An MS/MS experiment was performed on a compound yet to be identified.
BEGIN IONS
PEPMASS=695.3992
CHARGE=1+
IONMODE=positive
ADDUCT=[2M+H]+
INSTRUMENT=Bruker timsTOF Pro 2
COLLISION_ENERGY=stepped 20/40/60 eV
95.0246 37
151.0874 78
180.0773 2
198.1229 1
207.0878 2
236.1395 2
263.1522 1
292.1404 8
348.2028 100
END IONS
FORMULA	C17H25N5O3
SMILES	CC(C)c1nnc(C2COCCN2C(=O)c2cnn(C(C)(C)C)c2)o1
